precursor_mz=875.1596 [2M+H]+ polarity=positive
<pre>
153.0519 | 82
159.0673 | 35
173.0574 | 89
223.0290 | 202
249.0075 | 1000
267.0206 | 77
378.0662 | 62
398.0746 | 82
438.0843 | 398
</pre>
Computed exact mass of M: 437.0769. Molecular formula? C18H14F3N5O3S. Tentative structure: O=C(NCCc1ccc(C(F)(F)F)cc1)c1nc2n(n1)-c1ccccc1S(=O)(=O)N2. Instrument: Bruker timsTOF Pro 2. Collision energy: 60 eV. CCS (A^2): 262.9.
